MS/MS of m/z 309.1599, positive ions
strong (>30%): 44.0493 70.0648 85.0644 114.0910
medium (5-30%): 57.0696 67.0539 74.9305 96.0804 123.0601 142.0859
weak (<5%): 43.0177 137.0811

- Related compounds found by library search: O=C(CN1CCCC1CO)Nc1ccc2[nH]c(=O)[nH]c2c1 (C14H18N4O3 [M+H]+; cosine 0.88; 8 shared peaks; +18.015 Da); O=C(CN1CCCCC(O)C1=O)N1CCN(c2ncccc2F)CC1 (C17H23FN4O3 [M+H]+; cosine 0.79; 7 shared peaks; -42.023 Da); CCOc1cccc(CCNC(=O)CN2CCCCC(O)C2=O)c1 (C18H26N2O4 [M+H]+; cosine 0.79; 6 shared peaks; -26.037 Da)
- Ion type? [M+H]+
- Identify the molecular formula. C16H21FN2O3
- Label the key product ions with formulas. 142.0859 C7H12NO2+, 123.0601 C8H8F+, 114.0910 C6H12NO+, 85.0644 C5H9O+, 70.0648 C4H8N+, 67.0539 C5H7+, 57.0696 C4H9+, 44.0493 C2H6N+
- Please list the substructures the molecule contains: amide; lactam; alcohol; benzene ring; aryl fluoride
- Assigned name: N-[(3-fluoro-4-methylphenyl)methyl]-2-(3-hydroxy-2-oxoazepan-1-yl)acetamide
- Proposed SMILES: Cc1ccc(CNC(=O)CN2CCCCC(O)C2=O)cc1F
- Instrument: Orbitrap ID-X
- Collision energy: NCE 60
